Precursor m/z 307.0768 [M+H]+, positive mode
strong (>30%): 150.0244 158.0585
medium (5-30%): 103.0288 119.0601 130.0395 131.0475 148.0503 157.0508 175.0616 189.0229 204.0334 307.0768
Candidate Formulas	C10H14N2O9 (-1.3 ppm), C12H17ClFN2O2P (-1.6 ppm), C15H10N6S (+2.5 ppm), C8H14ClF3N4O3 (-3.7 ppm); 37 CHNOPSFCl formulas within 5 ppm
Formula	C15H10N6S
Smiles	Cc1c(-c2ccnc3ncnn23)sc2nc3ccccc3n12
Instrument	Orbitrap ID-X
Collision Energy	NCE 60
